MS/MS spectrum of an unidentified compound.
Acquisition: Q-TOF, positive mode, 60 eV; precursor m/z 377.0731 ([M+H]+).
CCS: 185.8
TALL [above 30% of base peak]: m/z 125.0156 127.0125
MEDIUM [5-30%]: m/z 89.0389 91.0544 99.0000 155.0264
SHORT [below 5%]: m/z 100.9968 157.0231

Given [M+H]+, one obtains M = 377.0731 - 1.0073 = 376.0658 Da.
Elemental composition C18H17ClN2O3S (+2.6 ppm, RDBE 11), picked from 176 formulas within 10 ppm.
With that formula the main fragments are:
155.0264 C8H8ClO+, loss of C10H10N2O2S
125.0156 C7H6Cl+, loss of C11H12N2O3S; chlorobenzyl
99.0000 C5H4Cl+, loss of C13H14N2O3S
91.0544 C7H7+, loss of C11H11ClN2O3S; benzyl/tropylium
89.0389 C7H5+, loss of C11H13ClN2O3S
Output: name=2-{[(2-chloro-6-methoxyphenyl)methyl]sulfanyl}-5-(2-ethoxyphenyl)-1,3,4-oxadiazole; formula=C18H17ClN2O3S; smiles=CCOc1ccccc1-c1nnc(SCc2c(Cl)cccc2OC)o1
